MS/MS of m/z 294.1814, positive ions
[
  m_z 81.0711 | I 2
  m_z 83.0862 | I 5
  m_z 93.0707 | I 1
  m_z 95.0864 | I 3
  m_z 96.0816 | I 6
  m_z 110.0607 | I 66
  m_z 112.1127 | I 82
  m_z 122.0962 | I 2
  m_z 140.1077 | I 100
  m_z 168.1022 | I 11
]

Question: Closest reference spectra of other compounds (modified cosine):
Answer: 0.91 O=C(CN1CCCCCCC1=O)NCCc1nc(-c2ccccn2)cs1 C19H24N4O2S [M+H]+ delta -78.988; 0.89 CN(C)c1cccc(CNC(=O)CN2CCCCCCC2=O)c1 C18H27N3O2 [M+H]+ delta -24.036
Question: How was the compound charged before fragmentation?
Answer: [M+H]+
Question: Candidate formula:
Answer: C15H23N3O3
Question: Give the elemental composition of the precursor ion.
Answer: C15H24N3O3+
Question: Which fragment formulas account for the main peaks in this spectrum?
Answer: 168.1022 C9H14NO2+; 140.1077 C8H14NO+; 112.1127 C7H14N+; 110.0607 C6H8NO+; 96.0816 C6H10N+; 83.0862 C6H11+
Question: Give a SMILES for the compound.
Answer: O=C1CCCCCCN1CC(=O)NCc1oc(C)nc1C
Question: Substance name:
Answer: N-[(2,4-dimethyl-1,3-oxazol-5-yl)methyl]-2-(2-oxoazocan-1-yl)acetamide
Question: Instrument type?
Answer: Bruker timsTOF Pro 2
Question: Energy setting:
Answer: 40 eV
Question: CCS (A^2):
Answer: 164.4
